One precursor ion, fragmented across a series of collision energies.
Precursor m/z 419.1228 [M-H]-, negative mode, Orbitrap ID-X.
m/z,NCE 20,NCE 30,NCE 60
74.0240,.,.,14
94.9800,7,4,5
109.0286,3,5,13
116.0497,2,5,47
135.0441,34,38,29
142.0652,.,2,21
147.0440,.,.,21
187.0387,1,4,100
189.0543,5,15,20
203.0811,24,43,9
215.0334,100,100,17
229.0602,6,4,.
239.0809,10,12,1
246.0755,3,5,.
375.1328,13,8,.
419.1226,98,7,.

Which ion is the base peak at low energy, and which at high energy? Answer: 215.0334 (C12H7O4-) and 187.0387 (C11H7O3-), respectively.
1. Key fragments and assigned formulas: 375.1328 C22H19N2O4-; 215.0334 C12H7O4-; 203.0811 C11H11N2O2-; 189.0543 C11H9O3-; 187.0387 C11H7O3-; 147.0440 C9H7O2-; 142.0652 C10H8N-; 135.0441 C8H7O2-
2. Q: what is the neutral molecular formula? C23H20N2O6
3. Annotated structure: Cc1c(CC(=O)NC(Cc2c[nH]c3ccccc23)C(=O)O)c(=O)oc2cc(O)ccc12
4. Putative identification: EiM07-20340
